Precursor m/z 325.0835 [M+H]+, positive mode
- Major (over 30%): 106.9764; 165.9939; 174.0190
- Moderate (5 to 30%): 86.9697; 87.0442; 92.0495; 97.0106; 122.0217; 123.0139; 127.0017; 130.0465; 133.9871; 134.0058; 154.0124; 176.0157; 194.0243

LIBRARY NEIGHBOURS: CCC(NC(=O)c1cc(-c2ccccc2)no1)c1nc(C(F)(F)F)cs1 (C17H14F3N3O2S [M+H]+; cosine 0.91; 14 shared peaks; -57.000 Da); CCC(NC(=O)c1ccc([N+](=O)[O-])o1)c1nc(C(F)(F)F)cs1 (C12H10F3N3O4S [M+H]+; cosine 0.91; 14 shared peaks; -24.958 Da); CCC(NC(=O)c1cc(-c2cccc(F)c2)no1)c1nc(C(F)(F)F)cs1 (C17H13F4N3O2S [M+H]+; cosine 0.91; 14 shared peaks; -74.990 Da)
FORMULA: C12H15F3N2O3S
FRAGMENTS: 194.0243 C7H7F3NS+; 154.0124 C7H5FNS+; 87.0442 C4H7O2+
SMILES: CCC(NC(=O)C1COCCO1)c1nc(C(F)(F)F)cs1
INSTRUMENT: Bruker timsTOF Pro 2
COLLISION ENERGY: 60 eV
CCS: 166.3
